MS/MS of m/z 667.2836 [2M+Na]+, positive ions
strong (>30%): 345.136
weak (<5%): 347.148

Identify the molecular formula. C15H22N4O2S. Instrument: Bruker timsTOF Pro 2. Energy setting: 20/40/60 eV combined. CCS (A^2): 253.3.
